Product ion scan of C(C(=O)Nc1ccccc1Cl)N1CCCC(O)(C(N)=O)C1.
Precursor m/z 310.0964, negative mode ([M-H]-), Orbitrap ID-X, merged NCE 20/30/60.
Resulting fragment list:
- big peaks, >30%: 126.011 [C6H5ClN-]	183.077 [C8H11N2O3-]	310.096 [C14H17ClN3O3-]
- mid-size peaks, 5-30%: 41.998 [CNO-]	90.034 [C6H4N-]	139.087 [C7H11N2O-]	140.071 [C7H10NO2-]	155.082 [C7H11N2O2-]
